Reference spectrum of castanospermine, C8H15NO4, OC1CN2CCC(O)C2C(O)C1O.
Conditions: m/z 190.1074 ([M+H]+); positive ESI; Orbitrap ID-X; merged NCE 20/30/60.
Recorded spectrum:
               m/z Relative intensity
=====================================
            44.049                 18
            56.049                  6
            58.065                  6
            68.049                  8
            69.033                 16
            70.065                  8
            72.044                 12
            80.049                  7
            82.065                  5
            84.081                 10
            86.060                 16
            98.060                  7
           100.076                  5
           108.081                  5
           112.076                 18
           136.076                 16
           154.086                 27
           172.097                 87
           190.108                100
